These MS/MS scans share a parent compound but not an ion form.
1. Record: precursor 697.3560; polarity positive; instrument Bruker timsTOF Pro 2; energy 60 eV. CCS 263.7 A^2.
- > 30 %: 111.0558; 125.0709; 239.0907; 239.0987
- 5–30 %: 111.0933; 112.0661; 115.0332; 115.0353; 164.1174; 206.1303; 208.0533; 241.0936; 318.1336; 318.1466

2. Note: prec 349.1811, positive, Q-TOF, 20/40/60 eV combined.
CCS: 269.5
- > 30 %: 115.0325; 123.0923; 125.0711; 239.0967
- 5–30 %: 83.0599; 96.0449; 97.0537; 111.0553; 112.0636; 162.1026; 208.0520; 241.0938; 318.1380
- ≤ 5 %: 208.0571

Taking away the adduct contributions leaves 348.1744 from 697.3560 as [2M+H]+, 348.1738 from 349.1811 as [M+H]+.
1. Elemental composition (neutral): C16H24N6OS
2. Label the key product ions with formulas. from the [2M+H]+ precursor, 208.0533 C9H10N3OS+, 206.1303 C11H16N3O+, 125.0709 C6H9N2O+, 115.0332 C4H7N2S+, 111.0558 C5H7N2O+
3. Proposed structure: CCc1nnc(CNC2CC(=O)N(C)C2c2c(C)nn(C)c2C)s1
